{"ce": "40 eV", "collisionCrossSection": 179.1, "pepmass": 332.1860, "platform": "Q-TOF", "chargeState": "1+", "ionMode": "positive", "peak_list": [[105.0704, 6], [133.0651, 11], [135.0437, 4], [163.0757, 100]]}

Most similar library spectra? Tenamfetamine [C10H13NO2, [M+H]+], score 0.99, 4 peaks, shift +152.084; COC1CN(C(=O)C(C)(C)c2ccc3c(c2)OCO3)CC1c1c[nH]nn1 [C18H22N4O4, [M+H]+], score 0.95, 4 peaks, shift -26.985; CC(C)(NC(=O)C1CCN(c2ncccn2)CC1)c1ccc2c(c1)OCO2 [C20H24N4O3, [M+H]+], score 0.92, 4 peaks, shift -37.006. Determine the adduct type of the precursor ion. [M+H]+. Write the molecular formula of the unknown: C19H25NO4. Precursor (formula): C19H26NO4+. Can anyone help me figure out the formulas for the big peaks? 163.0757 C10H11O2+, 133.0651 C9H9O+, 105.0704 C8H9+. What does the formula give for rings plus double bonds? 8. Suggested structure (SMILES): CC(C)(C(=O)NCC12CCCC1OCC2)c1ccc2c(c1)OCO2.
